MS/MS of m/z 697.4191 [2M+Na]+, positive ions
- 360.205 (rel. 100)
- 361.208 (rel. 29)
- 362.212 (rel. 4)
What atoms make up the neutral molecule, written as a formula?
C21H27N3O
Ring/double-bond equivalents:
10
Which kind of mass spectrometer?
Bruker timsTOF Pro 2
CE:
20/40/60 eV combined
CCS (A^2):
269.0
